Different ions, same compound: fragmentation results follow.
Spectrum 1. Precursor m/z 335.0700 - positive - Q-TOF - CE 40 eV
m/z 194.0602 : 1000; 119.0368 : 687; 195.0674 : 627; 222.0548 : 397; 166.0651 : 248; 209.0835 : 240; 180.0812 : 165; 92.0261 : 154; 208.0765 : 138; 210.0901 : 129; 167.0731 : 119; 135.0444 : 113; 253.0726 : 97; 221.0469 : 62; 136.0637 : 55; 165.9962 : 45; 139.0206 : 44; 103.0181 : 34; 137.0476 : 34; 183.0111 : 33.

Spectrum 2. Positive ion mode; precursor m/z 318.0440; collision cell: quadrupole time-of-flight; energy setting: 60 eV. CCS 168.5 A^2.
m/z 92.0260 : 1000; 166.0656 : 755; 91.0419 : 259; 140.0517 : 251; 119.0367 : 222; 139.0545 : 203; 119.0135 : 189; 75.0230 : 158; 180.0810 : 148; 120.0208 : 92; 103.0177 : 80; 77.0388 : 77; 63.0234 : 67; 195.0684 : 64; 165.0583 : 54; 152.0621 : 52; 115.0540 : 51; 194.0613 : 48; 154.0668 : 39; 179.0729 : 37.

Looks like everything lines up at 334.0627 from 335.0700 as [M+H]+, 334.0633 from 318.0440 as [M+H-NH3]+ neutral.
Formula: C15H14N2O5S
Fragments: from the [M+H]+ precursor, 165.9962 C7H4NO2S+; 136.0637 C7H8N2O+; 135.0444 C8H7O2+; 119.0368 C7H5NO+; 92.0261 C6H4O+
Smiles: COC(=O)c1ccc(S(=O)(=O)Nc2ccccc2C(N)=O)cc1
